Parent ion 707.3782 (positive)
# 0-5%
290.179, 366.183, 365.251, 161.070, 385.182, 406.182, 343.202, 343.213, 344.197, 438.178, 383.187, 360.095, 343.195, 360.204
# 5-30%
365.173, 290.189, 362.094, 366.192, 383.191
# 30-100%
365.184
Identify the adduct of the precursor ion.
[2M+Na]+
Formula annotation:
C20H26N2O3
Which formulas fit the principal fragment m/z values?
365.184 C20H26N2NaO3+
Functional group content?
amide; benzene ring; pyridine
What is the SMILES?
CC(C)(C)C1OCCC1CNC(=O)Cn1ccc(=O)c2ccccc21
Instrument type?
Bruker timsTOF Pro 2
Energy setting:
stepped 20/40/60 eV
Collision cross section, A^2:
260.6
